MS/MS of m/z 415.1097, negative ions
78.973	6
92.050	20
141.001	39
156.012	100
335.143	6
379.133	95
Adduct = [M+Cl]-
Candidate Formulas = C18H24N2O5S (-0.8 ppm), C11H27ClF2N6S2 (+2.0 ppm), C16H21ClF4N4 (+3.2 ppm); 61 CHNOPSFCl formulas within 5 ppm
Formula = C18H24N2O5S
Neutral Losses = ClH (hydrogen chloride) to 379.133
Smiles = C=CCC(C)NC(=O)C1CCN(S(=O)(=O)c2ccc(C(=O)O)cc2)CC1
Instrument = Orbitrap ID-X, MSn scans merged into one pseudo-MS2
Collision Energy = stepped or merged NCE 15/20/40/60
